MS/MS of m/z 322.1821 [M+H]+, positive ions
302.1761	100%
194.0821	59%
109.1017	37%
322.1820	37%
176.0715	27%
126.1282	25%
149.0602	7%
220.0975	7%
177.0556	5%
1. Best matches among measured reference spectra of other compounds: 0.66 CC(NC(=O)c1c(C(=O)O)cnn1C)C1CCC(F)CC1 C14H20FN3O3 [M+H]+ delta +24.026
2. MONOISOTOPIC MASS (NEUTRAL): 321.1740
3. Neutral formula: C18H24FNO3
4. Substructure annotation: carboxylic acid; amide; benzene ring
5. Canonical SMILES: CC(NC(=O)CCc1ccc(C(=O)O)cc1)C1CCC(F)CC1
6. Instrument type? Bruker timsTOF Pro 2
7. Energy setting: 20 eV
8. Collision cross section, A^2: 181.1
